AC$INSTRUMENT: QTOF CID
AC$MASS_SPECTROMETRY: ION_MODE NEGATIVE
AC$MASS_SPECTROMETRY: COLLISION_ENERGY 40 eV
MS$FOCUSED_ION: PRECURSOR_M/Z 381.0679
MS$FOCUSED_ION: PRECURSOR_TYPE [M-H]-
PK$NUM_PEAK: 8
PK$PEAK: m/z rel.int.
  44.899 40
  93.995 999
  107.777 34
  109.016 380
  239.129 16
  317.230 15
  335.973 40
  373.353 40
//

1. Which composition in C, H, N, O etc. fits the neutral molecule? C17H19ClN2O4S
2. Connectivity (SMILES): CNS(=O)(=O)c1cc(C(=O)N(C2CC2)C(C)c2ccc(Cl)cc2)co1
